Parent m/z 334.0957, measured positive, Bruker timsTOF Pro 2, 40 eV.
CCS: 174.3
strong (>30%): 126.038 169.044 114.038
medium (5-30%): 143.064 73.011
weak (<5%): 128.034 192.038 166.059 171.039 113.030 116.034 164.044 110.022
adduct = [M+H]+
candidate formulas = C11H19ClF3N3OS (-1.6 ppm), C15H16N3O4P (+1.7 ppm), C13H23Cl2F2NS (-3.6 ppm), C12H14F3N5OS (+3.9 ppm), C22H11N3O (-5.4 ppm); 74 CHNOPSFCl formulas within 10 ppm
formula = C12H14F3N5OS
fragments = 192.038 C6H5F3N3O+, 169.044 C7H9N2OS+, 166.059 C5H7F3N3+, 126.038 C6H8NS+, 114.038 C5H8NS+
groups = urea; pyrazole; thiazole; trifluoromethyl
smiles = Cc1cnc(CCNC(=O)Nc2cnn(CC(F)(F)F)c2)s1
